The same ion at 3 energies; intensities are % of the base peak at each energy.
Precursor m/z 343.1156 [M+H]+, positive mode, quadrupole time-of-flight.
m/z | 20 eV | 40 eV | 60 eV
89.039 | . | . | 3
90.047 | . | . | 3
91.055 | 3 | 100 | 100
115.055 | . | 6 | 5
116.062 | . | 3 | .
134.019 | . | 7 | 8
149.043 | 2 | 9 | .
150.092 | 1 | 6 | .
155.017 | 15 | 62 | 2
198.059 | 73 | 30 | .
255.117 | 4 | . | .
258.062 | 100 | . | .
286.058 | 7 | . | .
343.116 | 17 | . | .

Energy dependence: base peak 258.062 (C11H16NO2S2+) at low CE -> 91.055 (C7H7+) at high CE.
1. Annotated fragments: 258.062 C11H16NO2S2+, 198.059 C9H12NO2S+, 155.017 C7H7O2S+, 91.055 C7H7+
2. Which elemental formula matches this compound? C15H22N2O3S2
3. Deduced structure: CC(SCc1cccc(S(=O)(=O)N(C)C)c1)C(=O)NC1CC1
